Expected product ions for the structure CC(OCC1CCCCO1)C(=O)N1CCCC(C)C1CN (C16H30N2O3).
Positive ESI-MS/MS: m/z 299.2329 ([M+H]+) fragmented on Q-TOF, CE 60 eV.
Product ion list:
67.0542 34
70.0651 15
77.0387 23
79.0542 76
81.0699 100
83.0850 10
84.0805 21
91.0543 10
93.0702 16
95.0859 45
96.0812 11
97.0888 10
98.0968 77
99.0814 11
110.0962 15
112.1121 66
126.1281 9
138.1277 5
139.1241 10
140.1074 13
